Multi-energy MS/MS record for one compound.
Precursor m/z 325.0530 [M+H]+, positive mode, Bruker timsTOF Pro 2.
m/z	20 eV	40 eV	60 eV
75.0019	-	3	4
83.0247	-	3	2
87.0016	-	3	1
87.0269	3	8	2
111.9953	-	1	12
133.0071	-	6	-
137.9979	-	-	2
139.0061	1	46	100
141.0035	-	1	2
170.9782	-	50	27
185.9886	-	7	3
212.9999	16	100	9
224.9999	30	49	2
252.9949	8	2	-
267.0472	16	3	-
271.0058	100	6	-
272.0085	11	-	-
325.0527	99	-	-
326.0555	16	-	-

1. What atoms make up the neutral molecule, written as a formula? C13H13ClN4O2S
2. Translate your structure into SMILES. O=C(COCC1CC1)Nc1nc(-c2ncccc2Cl)ns1
